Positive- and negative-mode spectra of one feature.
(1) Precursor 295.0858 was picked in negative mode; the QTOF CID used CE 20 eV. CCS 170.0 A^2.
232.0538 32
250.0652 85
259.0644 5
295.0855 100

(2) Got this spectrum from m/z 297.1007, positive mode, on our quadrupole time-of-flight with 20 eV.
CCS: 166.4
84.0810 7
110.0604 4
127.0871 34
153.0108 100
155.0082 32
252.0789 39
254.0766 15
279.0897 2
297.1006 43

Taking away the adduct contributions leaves 296.0931 from 295.0858 as [M-H]-; 296.0934 from 297.1007 as [M+H]+.
{"formula": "C14H17ClN2O3", "fragments": "from the [M+H]+ precursor, 252.0789 C13H15ClNO2+; 153.0108 C8H6ClO+; 127.0871 C6H11N2O+; 110.0604 C6H8NO+; 84.0810 C5H10N+", "smiles": "c1cc(C(=O)N2CCCC(O)(C(N)=O)C2)cc(Cl)c1C", "name": "1-(3-chloro-4-methylbenzoyl)-3-hydroxypiperidine-3-carboxamide"}
